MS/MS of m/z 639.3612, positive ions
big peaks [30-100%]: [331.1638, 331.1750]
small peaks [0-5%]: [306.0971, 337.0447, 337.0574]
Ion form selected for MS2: [2M+Na]+. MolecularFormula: C15H24N4O3. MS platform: Bruker timsTOF Pro 2. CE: 20 eV. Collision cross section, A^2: 261.5.
